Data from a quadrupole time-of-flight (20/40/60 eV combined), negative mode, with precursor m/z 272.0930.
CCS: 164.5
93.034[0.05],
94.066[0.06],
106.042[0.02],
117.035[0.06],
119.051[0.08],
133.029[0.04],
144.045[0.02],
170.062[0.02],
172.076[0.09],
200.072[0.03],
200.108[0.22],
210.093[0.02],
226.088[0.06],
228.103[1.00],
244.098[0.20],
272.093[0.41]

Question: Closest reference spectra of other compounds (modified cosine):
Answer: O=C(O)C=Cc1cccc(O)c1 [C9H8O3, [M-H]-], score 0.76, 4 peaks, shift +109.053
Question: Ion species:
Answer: [M-H]-
Question: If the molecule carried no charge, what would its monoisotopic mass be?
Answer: 273.1001
Question: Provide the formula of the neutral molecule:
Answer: C15H15NO4
Question: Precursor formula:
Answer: C15H14NO4-
Question: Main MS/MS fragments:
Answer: 244.098 C14H14NO3-; 228.103 C14H14NO2-; 226.088 C14H12NO2-; 200.108 C13H14NO-; 172.076 C11H10NO-; 119.051 C8H7O-; 117.035 C8H5O-; 94.066 C6H8N-
Question: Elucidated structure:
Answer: O=C(O)C1CCCCN1C(=O)c1coc2ccccc12
